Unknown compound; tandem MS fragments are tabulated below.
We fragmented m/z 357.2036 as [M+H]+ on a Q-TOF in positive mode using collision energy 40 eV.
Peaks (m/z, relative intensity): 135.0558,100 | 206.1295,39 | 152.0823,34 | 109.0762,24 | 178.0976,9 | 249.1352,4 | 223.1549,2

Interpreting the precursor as [M+H]+ gives M = 357.2036 - 1.0073, i.e. 356.1963 Da.
Formula: C18H24N6O2, +0.7 ppm, RDBE 10 (one of 48 candidates at 10 ppm).
Proposed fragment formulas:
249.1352 C12H17N4O2+, loss of C6H8N2
206.1295 C11H16N3O+, loss of C7H9N3O
178.0976 C9H12N3O+, loss of C9H13N3O
152.0823 C7H10N3O+, loss of C11H15N3O
135.0558 C7H7N2O+, loss of C11H18N4O
109.0762 C6H9N2+, loss of C12H16N4O2
The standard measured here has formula C18H24N6O2 and structure n1ccc(NC(=O)NC2CCN(c3nccn(CC)c3=O)CC2)cc1C.
